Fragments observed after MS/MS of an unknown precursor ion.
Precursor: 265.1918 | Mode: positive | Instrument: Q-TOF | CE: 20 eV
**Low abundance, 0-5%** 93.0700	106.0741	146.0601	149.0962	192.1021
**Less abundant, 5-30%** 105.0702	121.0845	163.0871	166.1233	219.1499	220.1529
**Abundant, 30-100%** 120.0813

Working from [M+H]+: M = 265.1918 - 1.0073 = 264.1845 Da.
Note: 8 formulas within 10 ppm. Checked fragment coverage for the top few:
C12H25FN2O3 -1.5 ppm, 1%
C15H24N2O2 +2.8 ppm, 90%
C10H25ClN6 +6.1 ppm, 20%
C8H21FN8O +8.7 ppm, 24%
The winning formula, C15H24N2O2, shows a +2.8 ppm deviation and RDBE 5.
Which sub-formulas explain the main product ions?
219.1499 C13H19N2O+, loss of ethanol (C2H6O)
166.1233 C10H16NO+, loss of C5H9NO
163.0871 C9H11N2O+, loss of C6H14O
120.0813 C8H10N+, loss of C7H15NO2
105.0702 C8H9+, loss of C7H16N2O2
Putative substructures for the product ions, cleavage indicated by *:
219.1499 *Cc1ccccc1CNC(=O)NC(C)CC
166.1233 *NCc1ccccc1COCC
163.0871 *Cc1ccccc1CNC(=O)N*
120.0813 *Cc1ccccc1CN*
Record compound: 3-(butan-2-yl)-1-{[2-(ethoxymethyl)phenyl]methyl}urea [C15H24N2O2] CCOCc1ccccc1CNC(=O)NC(C)CC
Isomers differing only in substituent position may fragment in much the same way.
